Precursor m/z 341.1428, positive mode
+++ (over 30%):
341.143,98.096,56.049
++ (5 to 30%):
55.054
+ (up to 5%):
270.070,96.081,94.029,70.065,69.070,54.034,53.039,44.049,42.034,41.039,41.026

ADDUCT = [M+H]+
FORMULA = C18H20N4OS
FRAGMENTS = 270.070 C14H12N3OS+, 98.096 C6H12N+, 56.049 C3H6N+, 55.054 C4H7+
NEUTRAL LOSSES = C4H9N (pyrrolidine) to 270.070
GROUPS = tertiary amine; thioether; benzene ring; pyrrolidine; furan
SMILES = c1ccc(-n2c(SCCN3CCCC3)nnc2-c2ccco2)cc1
INSTRUMENT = Orbitrap ID-X, MSn scans merged into one pseudo-MS2
COLLISION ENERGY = stepped or merged NCE 15/20/40/60
